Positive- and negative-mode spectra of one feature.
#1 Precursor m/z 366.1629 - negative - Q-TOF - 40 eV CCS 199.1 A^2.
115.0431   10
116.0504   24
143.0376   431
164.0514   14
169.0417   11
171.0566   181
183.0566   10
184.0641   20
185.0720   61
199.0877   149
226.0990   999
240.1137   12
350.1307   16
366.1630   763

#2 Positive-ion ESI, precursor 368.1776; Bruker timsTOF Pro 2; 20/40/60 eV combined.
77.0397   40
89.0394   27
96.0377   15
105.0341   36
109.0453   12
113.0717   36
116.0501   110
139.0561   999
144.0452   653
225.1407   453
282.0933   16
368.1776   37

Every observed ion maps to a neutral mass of 367.1702 from 366.1629 as [M-H]-; 367.1703 from 368.1776 as [M+H]+.
1. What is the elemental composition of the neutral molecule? C21H22FN3O2
2. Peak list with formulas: from the [M+H]+ precursor, 225.1407 C12H18FN2O+; 139.0561 C8H8FO+; 113.0717 C5H9N2O+
3. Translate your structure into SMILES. COc1ccc(CN2CCN(C(=O)c3c[nH]c4ccccc34)CC2)cc1F
